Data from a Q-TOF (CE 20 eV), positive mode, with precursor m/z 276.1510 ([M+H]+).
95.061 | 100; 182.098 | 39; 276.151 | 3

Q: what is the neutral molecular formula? C15H18FN3O. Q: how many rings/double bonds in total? 8. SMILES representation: Cc1n[nH]cc1CN1CCOC(c2cccc(F)c2)C1.
